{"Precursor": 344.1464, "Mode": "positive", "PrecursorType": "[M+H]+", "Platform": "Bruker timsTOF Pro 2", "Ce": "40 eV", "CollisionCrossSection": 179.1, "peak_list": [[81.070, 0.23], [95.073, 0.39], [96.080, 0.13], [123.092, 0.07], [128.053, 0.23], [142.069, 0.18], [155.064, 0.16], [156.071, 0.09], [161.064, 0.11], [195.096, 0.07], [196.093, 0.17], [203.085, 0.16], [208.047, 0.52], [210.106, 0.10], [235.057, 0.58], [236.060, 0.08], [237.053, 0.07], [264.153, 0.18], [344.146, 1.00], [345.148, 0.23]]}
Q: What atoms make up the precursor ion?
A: C15H26N3O2S2+
Q: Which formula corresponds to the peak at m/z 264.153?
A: C14H22N3S+
Q: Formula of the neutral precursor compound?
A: C15H25N3O2S2
Q: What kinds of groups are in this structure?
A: aniline nitrogen, piperidine
Q: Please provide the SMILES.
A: C1(c2nsc(N3CCC(CS(C)(=O)=O)CC3)n2)CCCCC1
